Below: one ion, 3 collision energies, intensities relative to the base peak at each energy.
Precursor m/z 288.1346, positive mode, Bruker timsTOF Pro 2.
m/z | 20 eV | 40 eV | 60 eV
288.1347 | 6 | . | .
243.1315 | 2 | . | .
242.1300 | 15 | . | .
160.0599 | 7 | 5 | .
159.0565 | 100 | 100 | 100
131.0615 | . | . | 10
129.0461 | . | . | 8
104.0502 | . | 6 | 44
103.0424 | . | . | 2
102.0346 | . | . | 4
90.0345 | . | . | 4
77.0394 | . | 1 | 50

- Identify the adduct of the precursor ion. [M+H]+
- Assign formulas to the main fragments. 242.1300 C14H16N3O+; 159.0565 C9H7N2O+; 131.0615 C8H7N2+; 77.0394 C6H5+
- Best-fit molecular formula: C15H17N3O3
- Elucidated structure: Cn1nc(C(=O)NC(CC2CC2)C(=O)O)c2ccccc21
